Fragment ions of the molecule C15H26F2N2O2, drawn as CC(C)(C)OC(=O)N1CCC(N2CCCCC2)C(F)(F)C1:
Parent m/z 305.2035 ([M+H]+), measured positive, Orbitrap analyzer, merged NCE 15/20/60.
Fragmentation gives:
m/z	Rel. Int.	ion
305.204	0.19	C15H27F2N2O2+
249.141	1.00	C11H19F2N2O2+
205.151	0.22	C10H19F2N2+
165.139	0.03	C10H17N2+
120.062	0.21	C5H8F2N+
112.112	0.02	C7H14N+
102.071	0.04	C5H9FN+
100.055	0.14	C5H7FN+
86.096	0.06	C5H12N+
73.045	0.09	C4H6F+
57.070	0.06	C4H9+
